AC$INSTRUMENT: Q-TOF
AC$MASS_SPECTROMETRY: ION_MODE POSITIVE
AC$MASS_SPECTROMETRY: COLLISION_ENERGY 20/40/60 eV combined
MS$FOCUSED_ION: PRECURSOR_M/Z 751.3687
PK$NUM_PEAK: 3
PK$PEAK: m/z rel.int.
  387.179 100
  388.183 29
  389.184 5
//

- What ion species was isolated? [2M+Na]+
- Composition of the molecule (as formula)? C21H24N4O2
- Top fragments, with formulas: 387.179 C21H24N4NaO2+
- Degree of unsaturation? 12
